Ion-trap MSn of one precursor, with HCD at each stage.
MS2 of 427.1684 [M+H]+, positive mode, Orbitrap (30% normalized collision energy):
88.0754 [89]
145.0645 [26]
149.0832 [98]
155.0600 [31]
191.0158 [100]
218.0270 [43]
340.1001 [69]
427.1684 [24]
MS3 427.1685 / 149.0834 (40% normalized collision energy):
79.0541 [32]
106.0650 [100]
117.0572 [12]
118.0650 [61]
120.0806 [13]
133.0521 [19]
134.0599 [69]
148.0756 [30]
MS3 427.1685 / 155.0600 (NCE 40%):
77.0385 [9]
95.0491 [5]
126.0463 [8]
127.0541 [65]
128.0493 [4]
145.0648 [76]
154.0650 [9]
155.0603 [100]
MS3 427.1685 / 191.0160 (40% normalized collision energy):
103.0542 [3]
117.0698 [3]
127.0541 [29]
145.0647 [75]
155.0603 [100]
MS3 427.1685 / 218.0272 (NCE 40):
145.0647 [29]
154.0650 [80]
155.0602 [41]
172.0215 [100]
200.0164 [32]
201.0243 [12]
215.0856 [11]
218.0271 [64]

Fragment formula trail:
C23H27N2O4S+, minus C14H16NO3S gives C9H11NO+
C23H27N2O4S+, minus C13H20N2O2 gives C10H7O2S+
C23H27N2O4S+, minus C12H19NO2 gives C11H8NO2S+
Formula	C23H26N2O4S
Smiles	COc1cccc(C(CNS(=O)(=O)c2cccc3ccccc23)N2CCOCC2)c1
